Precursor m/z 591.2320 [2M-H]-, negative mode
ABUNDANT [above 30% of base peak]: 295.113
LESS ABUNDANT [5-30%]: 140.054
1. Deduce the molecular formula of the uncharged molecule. C14H20N2O3S
2. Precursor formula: C28H39N4O6S2-
3. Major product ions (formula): 140.054 C7H10NS-
4. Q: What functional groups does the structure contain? carboxylic acid, amide, piperidine, thiazole
5. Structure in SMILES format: CC(C)(C)c1ncc(C(=O)N2CCC(C(=O)O)CC2)s1
6. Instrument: Bruker timsTOF Pro 2
7. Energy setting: stepped 20/40/60 eV
8. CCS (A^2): 258.4
